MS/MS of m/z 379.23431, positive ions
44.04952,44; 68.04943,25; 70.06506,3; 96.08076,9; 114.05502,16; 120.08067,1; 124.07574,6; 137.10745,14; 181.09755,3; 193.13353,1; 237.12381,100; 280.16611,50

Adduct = [M+H]+
Formula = C19H30N4O4
Fragments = 280.16611 C14H22N3O3+, 237.12381 C12H17N2O3+, 114.05502 C5H8NO2+, 68.04943 C4H6N+, 44.04952 C2H6N+
Diagnostic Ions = 70.06506 = pyrrolinium (proline/pyrrolidine immonium)
Groups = amide; tertiary amine; carbamate; piperidine; pyrrolidine
Smiles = CCC(=O)N1CC2OC(=O)N(C3CCN(CC(=O)N(C)C4CC4)CC3)C2C1
Instrument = Orbitrap ID-X
Collision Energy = NCE 45%
